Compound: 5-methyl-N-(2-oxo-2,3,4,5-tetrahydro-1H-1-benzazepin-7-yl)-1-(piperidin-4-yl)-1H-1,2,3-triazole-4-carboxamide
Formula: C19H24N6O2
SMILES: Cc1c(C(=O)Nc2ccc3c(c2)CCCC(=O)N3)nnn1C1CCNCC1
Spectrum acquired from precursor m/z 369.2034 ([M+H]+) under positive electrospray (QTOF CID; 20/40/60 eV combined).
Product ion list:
# +++ (> 30 %)
369.205 [C19H25N6O2+]; 258.125
# ++ (5–30 %)
84.082 [C5H10N+]; 127.124; 82.067 [C5H8N+]; 341.199 [C19H25N4O2+]; 217.098; 243.114
CCS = 211.0
